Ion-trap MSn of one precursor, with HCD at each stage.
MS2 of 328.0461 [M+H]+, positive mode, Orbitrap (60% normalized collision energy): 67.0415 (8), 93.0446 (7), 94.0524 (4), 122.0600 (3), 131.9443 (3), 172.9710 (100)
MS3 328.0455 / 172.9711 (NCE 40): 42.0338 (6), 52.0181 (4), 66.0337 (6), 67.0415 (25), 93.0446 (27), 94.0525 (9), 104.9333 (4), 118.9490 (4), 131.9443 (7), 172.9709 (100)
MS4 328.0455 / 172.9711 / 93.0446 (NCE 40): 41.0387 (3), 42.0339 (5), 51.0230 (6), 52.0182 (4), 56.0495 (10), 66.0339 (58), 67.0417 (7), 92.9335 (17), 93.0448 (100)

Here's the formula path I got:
C13H16BrFN3O+, minus C8H10FNO gives C5H6BrN2+, minus BrH gives C5H5N2+
1. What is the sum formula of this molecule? C13H15BrFN3O
2. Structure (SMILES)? Cn1ncc(Br)c1CNCC(O)c1ccccc1F
